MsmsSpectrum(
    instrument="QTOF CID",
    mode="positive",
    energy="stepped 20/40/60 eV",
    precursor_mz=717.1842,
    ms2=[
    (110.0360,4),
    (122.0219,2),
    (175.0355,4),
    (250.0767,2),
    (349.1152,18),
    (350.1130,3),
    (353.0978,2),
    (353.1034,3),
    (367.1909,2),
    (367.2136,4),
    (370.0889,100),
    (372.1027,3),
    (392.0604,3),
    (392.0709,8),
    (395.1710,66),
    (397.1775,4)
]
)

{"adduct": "[2M+Na]+", "formula": "C15H16F3NO5", "name": "2-{3-[2-methyl-6-(trifluoromethyl)morpholine-4-carbonyl]phenoxy}acetic acid", "smiles": "CC1CN(C(=O)c2cccc(OCC(=O)O)c2)CC(C(F)(F)F)O1"}
